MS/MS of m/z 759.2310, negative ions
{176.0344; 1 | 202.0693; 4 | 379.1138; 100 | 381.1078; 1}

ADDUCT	[2M-H]-
NEUTRAL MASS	380.1195
FORMULA	C21H20N2O3S
PRECURSOR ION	C42H39N4O6S2-
INSTRUMENT	Bruker timsTOF Pro 2
COLLISION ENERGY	stepped 20/40/60 eV
CCS	262.9
